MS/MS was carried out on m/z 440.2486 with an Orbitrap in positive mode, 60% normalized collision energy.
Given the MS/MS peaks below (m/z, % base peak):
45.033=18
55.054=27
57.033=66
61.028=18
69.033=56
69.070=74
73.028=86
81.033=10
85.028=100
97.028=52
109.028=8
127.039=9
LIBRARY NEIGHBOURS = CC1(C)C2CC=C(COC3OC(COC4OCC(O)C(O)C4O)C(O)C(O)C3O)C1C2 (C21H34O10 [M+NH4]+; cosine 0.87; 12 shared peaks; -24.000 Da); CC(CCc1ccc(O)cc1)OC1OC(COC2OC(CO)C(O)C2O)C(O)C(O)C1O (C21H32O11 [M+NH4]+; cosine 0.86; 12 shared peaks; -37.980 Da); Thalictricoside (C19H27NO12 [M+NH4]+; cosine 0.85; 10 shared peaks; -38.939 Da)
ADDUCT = [M+NH4]+
FORMULA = C19H34O10
PRECURSOR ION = C19H38NO10+
FRAGMENTS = 85.028 C4H5O2+; 73.028 C3H5O2+; 69.070 C5H9+
CLASS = Lipids and lipid-like molecules > Fatty Acyls > Fatty acyl glycosides
NP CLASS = Fatty acids > Fatty acyl glycosides > Fatty acyl glycosides of mono- and disaccharides
SMILES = C=CC(CCCCC)OC1OC(COC2OCC(O)C(O)C2O)C(O)C(O)C1O
NAME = 1-Octen-3-yl primeveroside
REPORTED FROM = Sedum sarmentosum, Trifolium subterraneum, Trifolium resupinatum and 2 more
